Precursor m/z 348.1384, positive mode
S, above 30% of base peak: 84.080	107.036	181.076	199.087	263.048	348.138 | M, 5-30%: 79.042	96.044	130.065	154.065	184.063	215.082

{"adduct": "[M+H]+", "neutral_mass": "347.1304", "candidate_formulas": "C15H15F2N7O (+1.5 ppm), C17H21N3O3S (+2.2 ppm), C14H25ClF3NOS (+4.0 ppm), C11H23F2N3O5S (-4.4 ppm), C18H14FN7 (+4.8 ppm); 34 CHNOPSFCl formulas within 5 ppm", "formula": "C17H21N3O3S", "fragments": "263.048 C12H11N2O3S+, 199.087 C12H11N2O+, 184.063 C11H8N2O+, 181.076 C12H9N2+, 107.036 C6H5NO+, 84.080 C5H10N+, 79.042 C5H5N+", "diagnostic_ions": "84.080 = tetrahydropyridinium (piperidine type)", "name": "1-METHYL-N-PHENYL-4-(PIPERIDINE-1-SULFONYL)-1H-PYRROLE-2-CARBOXAMIDE", "smiles": "Cn1cc(S(=O)(=O)N2CCCCC2)cc1C(=O)Nc1ccccc1", "instrument": "Orbitrap ID-X, MSn scans merged into one pseudo-MS2", "collision_energy": "stepped or merged NCE 20/30/40/60"}
